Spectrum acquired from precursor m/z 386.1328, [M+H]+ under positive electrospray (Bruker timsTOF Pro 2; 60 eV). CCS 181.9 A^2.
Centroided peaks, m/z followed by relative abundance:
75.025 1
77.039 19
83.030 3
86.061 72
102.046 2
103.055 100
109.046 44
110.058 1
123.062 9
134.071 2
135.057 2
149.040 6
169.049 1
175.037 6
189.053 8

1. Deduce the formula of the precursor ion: C17H19F3N3O4+
2. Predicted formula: C17H18F3N3O4
3. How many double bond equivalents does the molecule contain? 9
4. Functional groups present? amide; benzene ring; morpholine; trifluoromethyl
5. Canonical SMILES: Cc1noc(C2COCCN2C(=O)CCc2ccccc2OC(F)(F)F)n1
6. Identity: 1-[3-(3-methyl-1,2,4-oxadiazol-5-yl)morpholin-4-yl]-3-[2-(trifluoromethoxy)phenyl]propan-1-one
